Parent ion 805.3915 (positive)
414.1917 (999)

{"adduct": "[2M+Na]+", "neutral_mass": "391.2008", "formula": "C22H25N5O2", "instrument": "Bruker timsTOF Pro 2", "collision_energy": "20 eV", "ccs": "273.2"}
